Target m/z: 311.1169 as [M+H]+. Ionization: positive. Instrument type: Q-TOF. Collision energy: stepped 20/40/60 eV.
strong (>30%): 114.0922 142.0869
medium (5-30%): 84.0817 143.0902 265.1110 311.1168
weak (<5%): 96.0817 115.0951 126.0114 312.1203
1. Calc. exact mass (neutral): 310.1084
2. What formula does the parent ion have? C15H20ClN2O3+
3. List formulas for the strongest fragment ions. 142.0869 C7H12NO2+, 114.0922 C6H12NO+, 84.0817 C5H10N+
4. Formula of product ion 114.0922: C6H12NO+
5. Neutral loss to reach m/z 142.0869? C8H8ClNO
6. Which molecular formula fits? C15H19ClN2O3
7. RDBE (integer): 7
8. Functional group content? carboxylic acid; amide; tertiary amine; benzene ring; pyrrolidine; aryl chloride
9. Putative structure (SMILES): c1cc(Cl)ccc1NC(=O)CCN1CCCC1(C)C(=O)O
